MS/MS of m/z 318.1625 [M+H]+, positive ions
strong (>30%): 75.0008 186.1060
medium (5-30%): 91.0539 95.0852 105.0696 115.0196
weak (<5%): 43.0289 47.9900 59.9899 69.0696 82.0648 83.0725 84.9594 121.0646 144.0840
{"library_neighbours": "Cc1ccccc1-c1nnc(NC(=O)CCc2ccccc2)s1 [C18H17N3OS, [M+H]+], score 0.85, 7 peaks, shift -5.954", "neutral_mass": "317.1562", "candidate_formulas": "C14H21F2N3O3 (+0.4 ppm), C19H24ClNO (+1.8 ppm), C18H24NO2P (+2.4 ppm), C17H23N3OS (-3.0 ppm), C12H26F2NO4P (-4.8 ppm); 15 CHNOPSFCl formulas within 5 ppm", "formula": "C17H23N3OS", "groups": "amide; benzene ring", "smiles": "CCCCCCc1nnc(NC(=O)CCc2ccccc2)s1", "instrument": "Orbitrap ID-X", "collision_energy": "NCE 60%"}
